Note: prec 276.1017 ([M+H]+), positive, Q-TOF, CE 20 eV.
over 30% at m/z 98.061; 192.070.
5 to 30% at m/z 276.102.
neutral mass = 275.0940
formula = C10H17N3O4S
fragments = 192.070 C7H14NO3S+; 98.061 C5H8NO+
groups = sulfonamide; morpholine
smiles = CCS(=O)(=O)N1CCOC(C)C1c1nc(C)no1
